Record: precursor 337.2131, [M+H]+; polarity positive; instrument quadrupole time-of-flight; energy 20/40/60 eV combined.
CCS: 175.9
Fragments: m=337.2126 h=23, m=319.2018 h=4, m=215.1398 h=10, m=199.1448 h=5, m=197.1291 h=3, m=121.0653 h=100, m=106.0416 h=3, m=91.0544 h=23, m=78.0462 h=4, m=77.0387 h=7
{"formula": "C18H28N2O4", "smiles": "COc1cccc(COCC(=O)N2CCN(CC(C)(C)O)CC2)c1", "name": "1-[4-(2-hydroxy-2-methylpropyl)piperazin-1-yl]-2-[(3-methoxyphenyl)methoxy]ethan-1-one"}
